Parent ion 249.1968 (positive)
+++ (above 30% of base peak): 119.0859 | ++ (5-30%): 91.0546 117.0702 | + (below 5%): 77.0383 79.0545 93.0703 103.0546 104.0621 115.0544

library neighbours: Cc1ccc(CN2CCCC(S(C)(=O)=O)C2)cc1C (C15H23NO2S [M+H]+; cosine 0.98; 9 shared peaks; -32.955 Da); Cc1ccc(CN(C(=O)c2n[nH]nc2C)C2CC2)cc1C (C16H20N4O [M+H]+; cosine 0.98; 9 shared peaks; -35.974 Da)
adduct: [M+H]+
formula: C15H24N2O
precursor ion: C15H25N2O+
name: 2-{[(3,4-dimethylphenyl)methyl]amino}-2,3-dimethylbutanamide
smiles: Cc1ccc(CNC(C)(C(N)=O)C(C)C)cc1C
instrument: Bruker timsTOF Pro 2
collision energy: 40 eV
ccs: 163.4
